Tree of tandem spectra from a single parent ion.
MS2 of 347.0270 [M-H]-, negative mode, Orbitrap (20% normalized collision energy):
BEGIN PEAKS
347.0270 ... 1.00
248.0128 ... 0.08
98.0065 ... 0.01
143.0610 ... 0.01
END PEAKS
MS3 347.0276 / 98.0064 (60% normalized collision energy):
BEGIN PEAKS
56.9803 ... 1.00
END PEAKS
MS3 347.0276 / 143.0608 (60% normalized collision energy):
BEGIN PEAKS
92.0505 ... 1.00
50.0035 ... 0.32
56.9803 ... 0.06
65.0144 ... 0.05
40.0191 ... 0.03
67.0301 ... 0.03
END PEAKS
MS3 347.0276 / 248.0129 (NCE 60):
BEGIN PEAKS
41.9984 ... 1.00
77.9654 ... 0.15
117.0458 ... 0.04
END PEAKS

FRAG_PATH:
C14H11N4O3S2-, minus C10H7N3O3S gives C4H4NS-
C14H11N4O3S2-, minus C4H5NS gives C10H6N3O3S-
- Determine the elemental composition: C14H12N4O3S2
- Putative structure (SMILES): Cc1ncc(C(=O)NS(=O)(=O)c2cnn(-c3ccccc3)c2)s1
